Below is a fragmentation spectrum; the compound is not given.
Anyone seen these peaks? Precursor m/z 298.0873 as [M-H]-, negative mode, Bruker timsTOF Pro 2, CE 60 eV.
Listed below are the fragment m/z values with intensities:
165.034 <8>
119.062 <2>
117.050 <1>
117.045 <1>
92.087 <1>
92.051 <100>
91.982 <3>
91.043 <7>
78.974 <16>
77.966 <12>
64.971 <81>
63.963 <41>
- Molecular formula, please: C12H17N3O4S
- What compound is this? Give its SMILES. C1CN(S(=O)(=O)NCC(=O)Nc2ccccc2)CCO1
